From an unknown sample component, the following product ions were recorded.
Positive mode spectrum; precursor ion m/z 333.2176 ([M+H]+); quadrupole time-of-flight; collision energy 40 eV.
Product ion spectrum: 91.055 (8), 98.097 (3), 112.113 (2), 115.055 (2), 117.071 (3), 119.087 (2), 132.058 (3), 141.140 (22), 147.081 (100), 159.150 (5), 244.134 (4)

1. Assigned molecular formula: C19H28N2O3
2. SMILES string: c12cc(OC)ccc1CCC2C(=O)N1CCN(CC(C)(C)O)CC1
